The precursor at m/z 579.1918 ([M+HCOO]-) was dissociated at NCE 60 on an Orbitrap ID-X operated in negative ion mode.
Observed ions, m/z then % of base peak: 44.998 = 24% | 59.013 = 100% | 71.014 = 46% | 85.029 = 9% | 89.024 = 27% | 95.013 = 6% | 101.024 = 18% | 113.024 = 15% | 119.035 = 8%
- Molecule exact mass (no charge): 534.1949
- Formula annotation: C23H34O14
- Fragment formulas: 119.035 C4H7O4-; 113.024 C5H5O3-; 101.024 C4H5O3-; 89.024 C3H5O3-; 85.029 C4H5O2-; 71.014 C3H3O2-; 59.013 C2H3O2-; 44.998 CHO2-
- Can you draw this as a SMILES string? COc1cc(C=CCOC2OC(CO)C(O)C(O)C2O)cc(OC)c1OC1OC(CO)C(O)C(O)C1O
- Which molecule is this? Isosyringinoside
